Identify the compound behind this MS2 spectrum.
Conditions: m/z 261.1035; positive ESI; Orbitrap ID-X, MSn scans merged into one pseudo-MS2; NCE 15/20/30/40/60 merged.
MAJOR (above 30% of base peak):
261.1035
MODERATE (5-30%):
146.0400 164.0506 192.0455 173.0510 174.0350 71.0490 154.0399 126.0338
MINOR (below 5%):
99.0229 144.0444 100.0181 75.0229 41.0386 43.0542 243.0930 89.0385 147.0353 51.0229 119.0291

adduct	[M+H]+
formula	C14H13FN2O2
name	6-fluoro-N-(oxolan-3-yl)quinoline-8-carboxamide
smiles	O=C(NC1CCOC1)c1cc(F)cc2cccnc12
